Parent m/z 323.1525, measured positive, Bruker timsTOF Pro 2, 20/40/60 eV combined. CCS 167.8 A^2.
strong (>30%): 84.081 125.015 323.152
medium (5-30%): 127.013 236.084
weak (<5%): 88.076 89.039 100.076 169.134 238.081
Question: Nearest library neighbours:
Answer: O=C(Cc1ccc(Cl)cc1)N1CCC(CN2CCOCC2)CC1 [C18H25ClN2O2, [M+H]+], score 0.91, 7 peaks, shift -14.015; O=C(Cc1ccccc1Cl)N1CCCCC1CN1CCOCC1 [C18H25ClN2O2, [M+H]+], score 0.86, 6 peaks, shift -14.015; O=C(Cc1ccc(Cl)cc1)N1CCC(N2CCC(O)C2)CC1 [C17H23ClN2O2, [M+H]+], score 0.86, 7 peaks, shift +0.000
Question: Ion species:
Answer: [M+H]+
Question: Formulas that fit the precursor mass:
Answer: C17H23ClN2O2 (+1.3 ppm), C9H21F3N4O5 (-3.7 ppm), C18H18N4O2 (+7.0 ppm); 39 CHNOPSFCl formulas within 10 ppm
Question: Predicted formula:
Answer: C17H23ClN2O2
Question: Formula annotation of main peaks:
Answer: 236.084 C13H15ClNO+, 125.015 C7H6Cl+, 100.076 C5H10NO+, 88.076 C4H10NO+, 84.081 C5H10N+
Question: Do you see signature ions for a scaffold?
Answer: 125.015 = chlorobenzyl, 100.076 = methylene-morpholinium, 84.081 = tetrahydropyridinium (piperidine type)
Question: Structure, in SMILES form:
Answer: O=C(Cc1ccc(Cl)cc1)N1CCC(N2CCOCC2)CC1
